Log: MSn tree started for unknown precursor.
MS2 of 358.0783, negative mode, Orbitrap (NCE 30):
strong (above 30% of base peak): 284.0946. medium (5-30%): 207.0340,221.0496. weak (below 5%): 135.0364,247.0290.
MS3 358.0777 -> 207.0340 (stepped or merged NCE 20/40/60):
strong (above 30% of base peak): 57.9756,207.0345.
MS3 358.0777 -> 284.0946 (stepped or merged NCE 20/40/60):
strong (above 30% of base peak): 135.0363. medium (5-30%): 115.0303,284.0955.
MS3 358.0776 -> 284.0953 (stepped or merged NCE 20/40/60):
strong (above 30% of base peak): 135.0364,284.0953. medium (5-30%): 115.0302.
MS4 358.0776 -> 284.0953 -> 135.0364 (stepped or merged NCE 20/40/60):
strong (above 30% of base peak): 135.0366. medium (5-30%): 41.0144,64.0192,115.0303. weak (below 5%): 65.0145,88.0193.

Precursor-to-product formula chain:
C16H13FN5O2S- -(C8H6FNO)-> C8H7N4OS-
1. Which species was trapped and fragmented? [M-H]-
2. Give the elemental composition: C16H14FN5O2S
3. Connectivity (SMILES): c12nc(C)c(C)nc1nc(SCC(=O)Nc1ccc(F)cc1)[nH]c2=O
